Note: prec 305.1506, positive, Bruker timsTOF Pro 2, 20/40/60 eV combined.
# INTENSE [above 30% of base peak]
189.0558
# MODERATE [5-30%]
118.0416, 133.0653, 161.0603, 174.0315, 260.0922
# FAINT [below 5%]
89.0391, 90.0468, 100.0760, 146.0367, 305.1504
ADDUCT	[M+H]+
FORMULA	C16H20N2O4
FRAGMENTS	260.0922 C14H14NO4+, 189.0558 C11H9O3+, 161.0603 C10H9O2+, 133.0653 C9H9O+, 118.0416 C8H6O+
NEUTRAL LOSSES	C2H7N (dimethylamine or ethylamine) to 260.0922
SMILES	N(CCC(=O)N(C)C)C(=O)c1c(C)oc2ccc(OC)cc12
